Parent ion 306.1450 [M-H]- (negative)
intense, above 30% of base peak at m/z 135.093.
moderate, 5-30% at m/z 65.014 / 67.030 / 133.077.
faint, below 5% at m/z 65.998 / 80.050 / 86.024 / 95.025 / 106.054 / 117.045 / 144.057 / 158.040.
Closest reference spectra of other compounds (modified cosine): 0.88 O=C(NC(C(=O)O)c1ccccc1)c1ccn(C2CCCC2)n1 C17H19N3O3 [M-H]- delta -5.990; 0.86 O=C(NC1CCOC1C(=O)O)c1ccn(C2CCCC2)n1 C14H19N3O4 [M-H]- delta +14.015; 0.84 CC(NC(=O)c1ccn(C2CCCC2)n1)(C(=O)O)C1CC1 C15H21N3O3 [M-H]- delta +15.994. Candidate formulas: C15H21N3O4 (-3.0 ppm), C13H20F3N3O2 (+4.9 ppm), C11H25N5OS2 (+7.2 ppm); 22 CHNOPSFCl formulas within 10 ppm. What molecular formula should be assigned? C15H21N3O4. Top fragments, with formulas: 135.093 C8H11N2-; 133.077 C8H9N2-; 106.054 C6H6N2-; 67.030 C3H3N2-; 65.014 C3HN2-. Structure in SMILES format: O=C(O)CC1CN(C(=O)c2ccn(C3CCCC3)n2)CCO1. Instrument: Bruker timsTOF Pro 2. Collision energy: 60 eV. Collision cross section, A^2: 172.2.
